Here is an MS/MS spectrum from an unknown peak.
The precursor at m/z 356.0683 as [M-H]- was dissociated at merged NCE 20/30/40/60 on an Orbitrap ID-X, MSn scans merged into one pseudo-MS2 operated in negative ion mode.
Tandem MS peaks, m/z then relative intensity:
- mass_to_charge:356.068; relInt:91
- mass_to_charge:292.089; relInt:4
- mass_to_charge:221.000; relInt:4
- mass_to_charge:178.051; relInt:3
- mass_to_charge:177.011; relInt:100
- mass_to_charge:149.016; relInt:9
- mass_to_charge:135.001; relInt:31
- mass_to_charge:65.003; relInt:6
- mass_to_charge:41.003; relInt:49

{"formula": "C19H16ClNO4", "smiles": "COc1cc(NC(=O)c2ccc(-c3ccc(Cl)cc3)o2)cc(OC)c1", "name": "2-Furancarboxamide, 5-(4-chlorophenyl)-N-(3,5-dimethoxyphenyl)-"}
